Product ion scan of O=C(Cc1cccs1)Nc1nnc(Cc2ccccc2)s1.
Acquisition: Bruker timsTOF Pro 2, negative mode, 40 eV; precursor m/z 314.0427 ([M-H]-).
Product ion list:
(72.9861 0.06); (94.9957 0.05) = C5H3S-; (97.0115 0.04) = C5H5S-; (122.9905 0.37) = C6H3OS-; (148.0221 0.02); (165.0125 1.00); (190.0439 0.15) = C9H8N3S-
CCS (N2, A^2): 179.8
